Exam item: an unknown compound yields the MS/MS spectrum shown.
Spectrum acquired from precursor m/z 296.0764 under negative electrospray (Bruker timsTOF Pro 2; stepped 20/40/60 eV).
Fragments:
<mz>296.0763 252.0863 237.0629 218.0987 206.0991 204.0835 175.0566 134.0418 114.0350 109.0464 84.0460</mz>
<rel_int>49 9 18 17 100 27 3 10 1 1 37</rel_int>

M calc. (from [M-H]-): 296.0764 + 1.0073 = 297.0837 Da
38 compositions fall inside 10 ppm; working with C14H16FNO3S (+0.6 ppm; RDBE 7).
Main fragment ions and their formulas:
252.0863 C13H15FNOS-, loss of carbon dioxide (CO2)
237.0629 C12H12FNOS-, loss of C2H3O2
218.0987 C13H13FNO-, loss of CH2O2S
206.0991 C12H13FNO-, loss of C2H2O2S
204.0835 C12H11FNO-, loss of C2H4O2S
175.0566 C11H8FO-, loss of C3H7NO2S
134.0418 C8H5FN-, loss of C6H10O3S
84.0460 C4H6NO-, loss of C10H9FO2S
The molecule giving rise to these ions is CSCc1cc(F)ccc1CNC(=O)C1(C(=O)O)CC1 (C14H16FNO3S).
